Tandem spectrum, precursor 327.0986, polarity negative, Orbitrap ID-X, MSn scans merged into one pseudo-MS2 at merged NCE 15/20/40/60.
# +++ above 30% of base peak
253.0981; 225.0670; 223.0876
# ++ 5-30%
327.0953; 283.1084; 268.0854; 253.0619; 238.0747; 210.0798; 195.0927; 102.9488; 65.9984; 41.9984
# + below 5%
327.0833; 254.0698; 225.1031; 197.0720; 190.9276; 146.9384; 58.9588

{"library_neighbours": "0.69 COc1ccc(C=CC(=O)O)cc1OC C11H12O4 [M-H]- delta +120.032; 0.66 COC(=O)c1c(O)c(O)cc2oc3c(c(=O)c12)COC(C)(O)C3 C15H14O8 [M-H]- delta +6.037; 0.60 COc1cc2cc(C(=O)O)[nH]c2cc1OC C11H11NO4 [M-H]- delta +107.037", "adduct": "[M-H]-", "formula": "C17H16N2O5", "rdbe": "11", "class": "Naphthyridines", "smiles": "COc1cc2nc(O)c3c(C)nc(C)c(C(=O)O)c3c2cc1OC"}
